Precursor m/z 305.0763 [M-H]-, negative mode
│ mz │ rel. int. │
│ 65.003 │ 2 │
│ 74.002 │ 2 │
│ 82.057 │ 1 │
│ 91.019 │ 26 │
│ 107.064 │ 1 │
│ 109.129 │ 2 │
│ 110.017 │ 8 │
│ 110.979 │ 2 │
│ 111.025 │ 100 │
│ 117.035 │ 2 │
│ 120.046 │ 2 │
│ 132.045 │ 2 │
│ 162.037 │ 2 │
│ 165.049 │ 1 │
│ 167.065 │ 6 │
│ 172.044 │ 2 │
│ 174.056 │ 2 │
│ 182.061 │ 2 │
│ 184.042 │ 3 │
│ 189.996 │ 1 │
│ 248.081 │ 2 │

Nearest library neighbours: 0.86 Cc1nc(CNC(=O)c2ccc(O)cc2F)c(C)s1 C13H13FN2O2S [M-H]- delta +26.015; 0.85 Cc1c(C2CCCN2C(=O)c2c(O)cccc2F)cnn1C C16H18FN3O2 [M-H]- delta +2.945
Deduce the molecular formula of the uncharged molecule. C15H15FN2O2S
Q: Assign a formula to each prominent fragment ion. 111.025 C6H4FO-; 110.017 C6H3FO-; 91.019 C6H3O-
Title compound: 3-fluoro-2-[4-(1,3-thiazol-2-yl)piperidine-1-carbonyl]phenol
Top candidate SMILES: O=C(c1c(O)cccc1F)N1CCC(c2nccs2)CC1
Which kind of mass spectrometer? Bruker timsTOF Pro 2
Which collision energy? 60 eV
CCS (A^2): 170.7
